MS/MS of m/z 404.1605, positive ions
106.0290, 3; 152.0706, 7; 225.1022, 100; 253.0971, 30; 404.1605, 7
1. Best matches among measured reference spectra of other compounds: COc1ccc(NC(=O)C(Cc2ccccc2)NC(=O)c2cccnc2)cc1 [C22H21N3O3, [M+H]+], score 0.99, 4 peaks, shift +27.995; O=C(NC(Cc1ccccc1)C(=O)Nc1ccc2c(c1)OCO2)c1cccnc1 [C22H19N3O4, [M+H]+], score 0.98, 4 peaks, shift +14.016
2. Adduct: [M+H]+
3. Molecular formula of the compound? C23H21N3O4
4. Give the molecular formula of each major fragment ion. 253.0971 C15H13N2O2+, 225.1022 C14H13N2O+, 152.0706 C8H10NO2+, 106.0290 C6H4NO+
5. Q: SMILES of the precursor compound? O=C(NC(Cc1ccccc1)C(=O)Nc1ccc2c(c1)OCCO2)c1cccnc1
6. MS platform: Orbitrap ID-X
7. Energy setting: NCE 20%
